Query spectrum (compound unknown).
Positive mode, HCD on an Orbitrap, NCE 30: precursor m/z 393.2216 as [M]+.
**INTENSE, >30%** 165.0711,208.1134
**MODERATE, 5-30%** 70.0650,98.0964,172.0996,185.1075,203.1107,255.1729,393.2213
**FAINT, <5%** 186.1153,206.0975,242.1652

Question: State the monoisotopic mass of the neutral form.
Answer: 393.2216
Question: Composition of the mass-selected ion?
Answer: C24H28FN3O+
Question: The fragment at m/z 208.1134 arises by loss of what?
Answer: C12H13N2
Question: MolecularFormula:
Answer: C24H28FN3O
Question: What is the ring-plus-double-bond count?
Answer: 12
Question: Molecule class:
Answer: Organic oxygen compounds > Organooxygen compounds > Carbonyl compounds
Question: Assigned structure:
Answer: CN1CCN2c3c(cccc31)C1CN(CCCC(=O)c3ccc(F)cc3)CCC12
Question: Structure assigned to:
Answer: lumateperone
